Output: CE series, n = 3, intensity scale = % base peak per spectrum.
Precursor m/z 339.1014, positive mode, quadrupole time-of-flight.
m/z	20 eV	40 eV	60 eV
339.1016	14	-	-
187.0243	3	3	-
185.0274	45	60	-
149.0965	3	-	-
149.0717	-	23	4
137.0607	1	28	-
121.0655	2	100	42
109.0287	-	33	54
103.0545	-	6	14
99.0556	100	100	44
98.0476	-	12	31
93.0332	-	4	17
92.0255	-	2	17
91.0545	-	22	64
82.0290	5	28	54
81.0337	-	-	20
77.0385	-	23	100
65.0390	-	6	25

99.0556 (C4H7N2O+) dominates at low energy and 77.0385 (C6H5+) at high energy.
adduct	[M+H]+
fragments	185.0274 C8H9O3S+; 121.0655 C8H9O+; 103.0545 C8H7+; 99.0556 C4H7N2O+; 98.0476 C4H6N2O+; 93.0332 C6H5O+; 92.0255 C6H4O+; 91.0545 C7H7+
formula	C15H18N2O5S
smiles	CCOc1ccc(S(=O)(=O)C(C)C(=O)Nc2cc(C)no2)cc1
name	2-(4-ethoxybenzenesulfonyl)-N-(3-methyl-1,2-oxazol-5-yl)propanamide
